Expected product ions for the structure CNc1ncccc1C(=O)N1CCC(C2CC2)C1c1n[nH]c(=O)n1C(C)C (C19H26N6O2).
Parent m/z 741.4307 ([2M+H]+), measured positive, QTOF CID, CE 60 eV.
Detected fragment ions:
|Peak m/z|int %|Annotation|
|:---|:---|:---|
|108.045|10|C6H6NO+|
|110.098|2|C7H12N+|
|135.055|100|C7H7N2O+|
|237.171|5|C12H21N4O+|
|371.218|33|C19H27N6O2+|
